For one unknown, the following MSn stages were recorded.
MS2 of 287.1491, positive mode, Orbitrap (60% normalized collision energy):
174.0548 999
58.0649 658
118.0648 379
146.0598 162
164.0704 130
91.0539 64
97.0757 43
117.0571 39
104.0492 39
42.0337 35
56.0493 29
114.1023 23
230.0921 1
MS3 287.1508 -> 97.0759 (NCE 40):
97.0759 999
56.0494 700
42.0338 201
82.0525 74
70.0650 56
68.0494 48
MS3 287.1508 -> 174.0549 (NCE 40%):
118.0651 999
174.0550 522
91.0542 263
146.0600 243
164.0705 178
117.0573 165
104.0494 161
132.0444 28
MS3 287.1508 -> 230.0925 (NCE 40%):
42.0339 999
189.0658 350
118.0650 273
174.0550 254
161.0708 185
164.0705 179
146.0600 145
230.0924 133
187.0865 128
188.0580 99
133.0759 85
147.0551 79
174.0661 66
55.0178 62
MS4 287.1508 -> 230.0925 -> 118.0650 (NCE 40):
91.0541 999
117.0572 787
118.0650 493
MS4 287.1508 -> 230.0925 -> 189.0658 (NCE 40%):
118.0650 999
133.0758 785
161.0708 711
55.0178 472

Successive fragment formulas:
C15H19N4O2+ -(C3H7N)-> C12H12N3O2+ -(C4H4N2O2)-> C8H8N+
C15H19N4O2+ -(C3H7N)-> C12H12N3O2+ -(C2H3N)-> C10H9N2O2+
{"adduct": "[M+H]+", "formula": "C15H18N4O2", "smiles": "CNC(C)Cc1noc(-c2ccc3c(c2)CCC(=O)N3)n1"}
